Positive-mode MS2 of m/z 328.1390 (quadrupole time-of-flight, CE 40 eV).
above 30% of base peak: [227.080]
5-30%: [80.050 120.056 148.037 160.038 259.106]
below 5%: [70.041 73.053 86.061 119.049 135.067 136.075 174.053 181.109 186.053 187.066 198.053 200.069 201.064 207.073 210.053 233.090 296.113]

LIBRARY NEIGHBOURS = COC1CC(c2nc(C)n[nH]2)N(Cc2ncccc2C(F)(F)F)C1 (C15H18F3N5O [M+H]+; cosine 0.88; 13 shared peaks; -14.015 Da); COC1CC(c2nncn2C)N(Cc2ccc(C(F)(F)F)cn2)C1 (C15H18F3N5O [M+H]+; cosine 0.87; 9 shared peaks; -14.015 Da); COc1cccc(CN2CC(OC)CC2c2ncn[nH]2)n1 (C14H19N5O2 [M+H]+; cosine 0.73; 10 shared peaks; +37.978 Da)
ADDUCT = [M+H]+
NEUTRAL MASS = 327.1307
CANDIDATE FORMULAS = C13H21ClF3N3O (-2.4 ppm), C14H16F3N5O (+3.1 ppm), C15H25Cl2F2N (-4.5 ppm), C14H24F3NS2 (+4.6 ppm); 40 CHNOPSFCl formulas within 10 ppm
FORMULA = C14H16F3N5O
NAME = 2-{[(2S,4R)-4-methoxy-2-(1H-1,2,4-triazol-5-yl)pyrrolidin-1-yl]methyl}-5-(trifluoromethyl)pyridine
SMILES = n1cn[nH]c1C1CC(OC)CN1Cc1ccc(C(F)(F)F)cn1
